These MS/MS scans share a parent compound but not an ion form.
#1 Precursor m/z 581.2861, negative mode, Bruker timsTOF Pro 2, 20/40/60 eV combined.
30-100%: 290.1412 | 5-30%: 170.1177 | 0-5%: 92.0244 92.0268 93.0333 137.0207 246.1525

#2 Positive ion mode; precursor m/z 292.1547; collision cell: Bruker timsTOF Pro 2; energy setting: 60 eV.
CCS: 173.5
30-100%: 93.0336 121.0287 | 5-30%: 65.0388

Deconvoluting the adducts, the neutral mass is 291.1467 from 581.2861 as [2M-H]-, 291.1474 from 292.1547 as [M+H]+.
{"formula": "C16H21NO4", "fragments": "from the [M+H]+ precursor, 121.0287 C7H5O2+, 93.0336 C6H5O+, 65.0388 C5H5+", "smiles": "O=C(OCC(=O)NC1CCCCC1C)c1ccc(O)cc1"}
